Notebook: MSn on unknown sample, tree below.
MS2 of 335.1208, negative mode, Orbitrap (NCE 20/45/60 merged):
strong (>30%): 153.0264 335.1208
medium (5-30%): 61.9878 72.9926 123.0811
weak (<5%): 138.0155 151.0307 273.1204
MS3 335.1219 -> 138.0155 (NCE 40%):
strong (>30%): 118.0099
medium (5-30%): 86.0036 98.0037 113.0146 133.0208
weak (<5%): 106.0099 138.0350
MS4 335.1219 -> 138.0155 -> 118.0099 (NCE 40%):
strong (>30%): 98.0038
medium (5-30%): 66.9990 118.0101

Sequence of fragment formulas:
C17H17F2N2O3- -(C10H15NO3)-> C7H2F2N- -(FH)-> C7HFN-
Adduct: [M-H]-
Formula: C17H18F2N2O3
Smiles: N#Cc1cc(F)c(N2CCC(C3CCC(C(=O)O)O3)CC2)c(F)c1
